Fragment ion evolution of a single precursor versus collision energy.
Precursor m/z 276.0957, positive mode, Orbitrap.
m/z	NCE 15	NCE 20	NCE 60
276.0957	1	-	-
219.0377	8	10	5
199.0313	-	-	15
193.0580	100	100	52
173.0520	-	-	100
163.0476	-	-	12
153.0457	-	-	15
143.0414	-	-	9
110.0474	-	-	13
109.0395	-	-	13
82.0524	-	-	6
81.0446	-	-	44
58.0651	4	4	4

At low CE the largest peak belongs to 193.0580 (C7H8F3N2O+); by high CE, 173.0520 (C7H7F2N2O+) is largest.
Adduct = [M+H]+
Fragments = 219.0377 C8H6F3N2O2+, 199.0313 C8H5F2N2O2+, 193.0580 C7H8F3N2O+, 173.0520 C7H7F2N2O+, 163.0476 C6H6F3N2+, 153.0457 C7H6FN2O+, 110.0474 C5H6N2O+, 109.0395 C5H5N2O+
Formula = C11H12F3N3O2
Smiles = O=C(Nc1cccn(CC(F)(F)F)c1=O)NC1CC1
